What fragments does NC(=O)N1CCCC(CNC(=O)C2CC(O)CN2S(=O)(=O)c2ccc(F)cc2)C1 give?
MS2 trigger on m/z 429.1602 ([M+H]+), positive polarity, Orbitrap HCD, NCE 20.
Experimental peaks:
| m/z | rel. int. |
|---|---|
| 429.160 | 21 |
| 412.134 | 100 |
| 386.155 | 7 |
| 244.044 | 46 |
| 236.140 | 22 |
| 141.102 | 44 |
